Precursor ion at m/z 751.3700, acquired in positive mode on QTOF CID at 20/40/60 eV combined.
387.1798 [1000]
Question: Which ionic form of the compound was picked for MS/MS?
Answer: [2M+Na]+
Question: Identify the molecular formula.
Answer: C21H24N4O2
Question: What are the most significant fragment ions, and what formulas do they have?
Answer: 387.1798 C21H24N4NaO2+
